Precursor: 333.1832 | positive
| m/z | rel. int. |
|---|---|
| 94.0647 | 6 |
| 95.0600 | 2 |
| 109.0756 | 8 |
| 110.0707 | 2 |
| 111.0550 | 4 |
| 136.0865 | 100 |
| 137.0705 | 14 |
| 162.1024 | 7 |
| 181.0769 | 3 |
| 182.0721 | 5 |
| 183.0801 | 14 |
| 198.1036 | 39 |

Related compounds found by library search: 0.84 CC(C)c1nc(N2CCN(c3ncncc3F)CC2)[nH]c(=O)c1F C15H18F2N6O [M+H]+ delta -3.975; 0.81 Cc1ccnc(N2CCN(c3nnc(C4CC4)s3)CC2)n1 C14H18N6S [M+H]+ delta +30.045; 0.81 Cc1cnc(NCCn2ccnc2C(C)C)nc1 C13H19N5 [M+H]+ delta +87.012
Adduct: [M+H]+
Enter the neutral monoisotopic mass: 332.1761
Candidate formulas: C16H21FN6O (-0.5 ppm), C21H23F3 (+2.2 ppm), C11H24N8O2S (+4.9 ppm); 17 CHNOPSFCl formulas within 5 ppm
Write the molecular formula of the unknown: C16H21FN6O
Elucidated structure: Cc1ccnc(N2CCN(c3nc(C(C)C)c(F)c(=O)[nH]3)CC2)n1
Which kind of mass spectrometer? Orbitrap ID-X
Which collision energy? 60% (normalized)
